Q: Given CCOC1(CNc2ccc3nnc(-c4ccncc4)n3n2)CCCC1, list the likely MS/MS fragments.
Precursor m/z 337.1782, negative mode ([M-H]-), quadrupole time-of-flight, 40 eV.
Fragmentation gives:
strong (>30%): 196.063 [C10H6N5-]
medium (5-30%): 117.047 141.046 168.057 169.052 263.104 [C14H11N6-] 291.137 [C16H15N6-]
weak (<5%): 171.067 198.079 [C10H8N5-] 211.075 [C10H7N6-]
Ion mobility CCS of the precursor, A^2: 184.5
